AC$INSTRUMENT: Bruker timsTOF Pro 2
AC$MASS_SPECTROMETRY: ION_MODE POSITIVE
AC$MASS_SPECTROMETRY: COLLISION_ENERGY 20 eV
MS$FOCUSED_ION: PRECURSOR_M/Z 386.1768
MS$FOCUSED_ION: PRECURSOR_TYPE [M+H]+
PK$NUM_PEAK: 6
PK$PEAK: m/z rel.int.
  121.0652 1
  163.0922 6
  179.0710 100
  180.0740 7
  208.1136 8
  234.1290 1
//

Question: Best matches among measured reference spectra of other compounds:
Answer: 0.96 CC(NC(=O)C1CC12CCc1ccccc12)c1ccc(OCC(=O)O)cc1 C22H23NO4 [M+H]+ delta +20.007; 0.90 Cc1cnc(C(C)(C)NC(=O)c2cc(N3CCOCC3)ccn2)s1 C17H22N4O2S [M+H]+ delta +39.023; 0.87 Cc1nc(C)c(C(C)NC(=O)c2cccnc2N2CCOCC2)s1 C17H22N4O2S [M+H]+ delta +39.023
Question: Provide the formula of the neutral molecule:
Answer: C22H24FNO4
Question: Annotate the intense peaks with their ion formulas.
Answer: 208.1136 C12H15FNO+, 163.0922 C11H12F+
Question: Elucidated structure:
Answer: CC(NC(=O)C1(c2ccc(F)cc2)CCCC1)c1ccc(OCC(=O)O)cc1
